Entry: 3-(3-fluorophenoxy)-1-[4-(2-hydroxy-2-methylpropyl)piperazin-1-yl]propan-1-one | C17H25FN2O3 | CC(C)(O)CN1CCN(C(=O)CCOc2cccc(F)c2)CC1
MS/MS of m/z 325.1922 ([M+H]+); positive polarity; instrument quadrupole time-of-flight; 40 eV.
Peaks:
mz <- c(70.0654, 82.0650, 85.0759, 95.0290, 96.0808, 97.0448, 98.0965, 112.1120, 124.0757, 125.0401, 141.1391, 152.1074, 167.0510, 236.1087, 264.1399, 307.1811)
I <- c(78, 86, 82, 100, 97, 108, 795, 105, 677, 532, 999, 212, 80, 238, 98, 160)
CCS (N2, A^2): 173.7
